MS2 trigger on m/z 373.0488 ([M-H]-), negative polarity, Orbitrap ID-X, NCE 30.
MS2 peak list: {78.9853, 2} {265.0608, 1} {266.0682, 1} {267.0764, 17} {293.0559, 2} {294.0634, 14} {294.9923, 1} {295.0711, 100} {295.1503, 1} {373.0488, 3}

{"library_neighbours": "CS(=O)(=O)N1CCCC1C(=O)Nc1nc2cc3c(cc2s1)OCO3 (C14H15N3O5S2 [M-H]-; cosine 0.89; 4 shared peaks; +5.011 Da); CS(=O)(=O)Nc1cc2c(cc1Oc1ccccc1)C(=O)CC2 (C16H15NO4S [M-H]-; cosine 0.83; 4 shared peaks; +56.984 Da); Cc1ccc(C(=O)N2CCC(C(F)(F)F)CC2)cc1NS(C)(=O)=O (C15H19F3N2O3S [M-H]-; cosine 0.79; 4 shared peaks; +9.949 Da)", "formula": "C17H14N2O6S", "precursor_ion": "C17H13N2O6S-", "fragments": "295.0711 C16H11N2O4-; 294.0634 C16H10N2O4-; 267.0764 C15H11N2O3-", "class": "Organoheterocyclic compounds > Benzopyrans > 1-benzopyrans", "groups": "aniline nitrogen, sulfonamide, benzene ring", "smiles": "CS(=O)(=O)Nc1cc2occ(NC=O)c(=O)c2cc1Oc1ccccc1", "name": "Iguratimod"}
